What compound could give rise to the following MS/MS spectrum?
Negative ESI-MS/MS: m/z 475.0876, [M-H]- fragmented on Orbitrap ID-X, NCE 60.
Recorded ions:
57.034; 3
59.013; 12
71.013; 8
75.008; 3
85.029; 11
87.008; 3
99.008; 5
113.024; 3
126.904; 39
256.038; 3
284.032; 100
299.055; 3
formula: C22H20O12
smiles: COc1ccc(-c2cc(=O)c3c(O)cc(OC4OC(C(=O)O)C(O)C(O)C4O)cc3o2)cc1O
name: DiosMetin 7-O-beta-D-Glucuronide
